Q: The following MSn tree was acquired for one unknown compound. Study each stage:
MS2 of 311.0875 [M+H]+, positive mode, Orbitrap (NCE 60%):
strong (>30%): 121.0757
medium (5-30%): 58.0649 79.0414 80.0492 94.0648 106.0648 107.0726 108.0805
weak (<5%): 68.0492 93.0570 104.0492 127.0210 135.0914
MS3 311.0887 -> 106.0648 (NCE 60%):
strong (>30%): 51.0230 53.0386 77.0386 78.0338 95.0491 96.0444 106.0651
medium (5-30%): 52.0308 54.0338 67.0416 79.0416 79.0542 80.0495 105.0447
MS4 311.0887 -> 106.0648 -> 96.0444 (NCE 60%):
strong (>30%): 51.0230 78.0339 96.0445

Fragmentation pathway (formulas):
C14H19N2O2S2+ -(C7H11NO2S2)-> C7H8N+
Question: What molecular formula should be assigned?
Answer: C14H18N2O2S2
Question: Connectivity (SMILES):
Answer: Cc1cc(S(=O)(=O)N(C)C(C)c2cccnc2)sc1C
